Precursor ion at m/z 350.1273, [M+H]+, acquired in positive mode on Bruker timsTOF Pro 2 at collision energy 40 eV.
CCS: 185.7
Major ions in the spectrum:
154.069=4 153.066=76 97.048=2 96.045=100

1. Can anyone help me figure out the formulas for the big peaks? 153.066 C7H9N2O2+, 96.045 C5H6NO+
2. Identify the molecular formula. C17H20ClN3O3
3. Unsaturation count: 9
4. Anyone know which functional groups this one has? tertiary amine, benzene ring, morpholine, pyrimidine, aryl chloride
5. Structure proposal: Cn1cc(CN2CCOC(c3ccc(Cl)cc3)C2)c(=O)n(C)c1=O
6. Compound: 5-{[(2R)-2-(4-chlorophenyl)morpholin-4-yl]methyl}-1,3-dimethyl-1,2,3,4-tetrahydropyrimidine-2,4-dione
